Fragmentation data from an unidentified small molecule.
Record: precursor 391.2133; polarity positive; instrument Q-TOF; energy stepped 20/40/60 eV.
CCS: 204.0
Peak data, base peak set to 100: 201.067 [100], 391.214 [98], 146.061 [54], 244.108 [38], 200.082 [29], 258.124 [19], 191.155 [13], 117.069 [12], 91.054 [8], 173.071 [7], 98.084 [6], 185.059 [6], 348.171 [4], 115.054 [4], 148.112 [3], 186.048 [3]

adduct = [M+H]+
formula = C23H26N4O2
smiles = COc1ccc(-c2cc(C(=O)N3CCN(C)CC3Cc3ccccc3)[nH]n2)cc1
